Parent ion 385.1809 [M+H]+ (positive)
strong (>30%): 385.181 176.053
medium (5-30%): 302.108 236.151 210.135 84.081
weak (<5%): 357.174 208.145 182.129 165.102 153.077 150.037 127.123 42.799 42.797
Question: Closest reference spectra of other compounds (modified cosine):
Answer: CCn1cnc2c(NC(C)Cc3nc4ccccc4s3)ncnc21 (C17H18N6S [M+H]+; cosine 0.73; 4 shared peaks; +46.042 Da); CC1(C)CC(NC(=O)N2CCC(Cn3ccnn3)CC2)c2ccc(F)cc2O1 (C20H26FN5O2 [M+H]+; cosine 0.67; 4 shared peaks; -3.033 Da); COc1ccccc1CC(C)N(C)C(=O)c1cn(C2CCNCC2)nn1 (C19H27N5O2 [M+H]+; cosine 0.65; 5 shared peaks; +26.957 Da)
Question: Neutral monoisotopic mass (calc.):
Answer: 384.1732
Question: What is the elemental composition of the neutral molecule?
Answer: C19H24N6OS
Question: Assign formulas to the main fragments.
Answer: 302.108 C14H16N5OS+; 236.151 C11H18N5O+; 210.135 C9H16N5O+; 176.053 C10H10NS+; 84.081 C5H10N+
Question: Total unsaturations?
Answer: 11
Question: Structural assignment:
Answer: Cc1c(C(=O)NC(C)Cc2nc3ccccc3s2)nnn1C1CCNCC1
Question: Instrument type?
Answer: Orbitrap ID-X
Question: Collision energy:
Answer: NCE 15
